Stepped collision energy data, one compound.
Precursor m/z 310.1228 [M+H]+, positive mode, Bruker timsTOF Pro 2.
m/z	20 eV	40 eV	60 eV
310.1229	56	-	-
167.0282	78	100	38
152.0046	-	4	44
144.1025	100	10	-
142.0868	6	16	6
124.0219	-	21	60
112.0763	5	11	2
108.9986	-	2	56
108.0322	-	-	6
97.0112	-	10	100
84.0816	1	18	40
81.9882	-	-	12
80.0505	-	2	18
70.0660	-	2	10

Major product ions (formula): 167.0282 C7H7N2OS+; 152.0046 C6H4N2OS+; 144.1025 C7H14NO2+; 142.0868 C7H12NO2+; 124.0219 C6H6NS+; 112.0763 C6H10NO+; 108.9986 C5H3NS+; 84.0816 C5H10N+
Empirical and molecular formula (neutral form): C14H19N3O3S
Translate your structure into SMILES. COC(=O)C1CCCN(C(=O)Nc2ccc(SC)cn2)C1
Annotated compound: methyl 1-{[5-(methylsulfanyl)pyridin-2-yl]carbamoyl}piperidine-3-carboxylate
